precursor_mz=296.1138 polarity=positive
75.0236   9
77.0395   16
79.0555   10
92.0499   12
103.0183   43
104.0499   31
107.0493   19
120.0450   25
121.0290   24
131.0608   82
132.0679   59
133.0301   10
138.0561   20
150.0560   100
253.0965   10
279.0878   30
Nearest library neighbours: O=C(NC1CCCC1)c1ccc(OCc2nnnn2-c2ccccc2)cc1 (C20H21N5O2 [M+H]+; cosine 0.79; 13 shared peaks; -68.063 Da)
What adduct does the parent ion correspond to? [M+H]+
Possible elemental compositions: C12H17ClF3N3 (+0.7 ppm), C15H13N5O2 (-1.4 ppm), C11H21NO6S (-8.3 ppm); 28 CHNOPSFCl formulas within 10 ppm
Top-ranked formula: C15H13N5O2
Give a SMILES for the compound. n1(-c2ccccc2)nnnc1COc1ccc(C(N)=O)cc1
MS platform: Bruker timsTOF Pro 2
CE: 20/40/60 eV combined
Collision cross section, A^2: 176.4
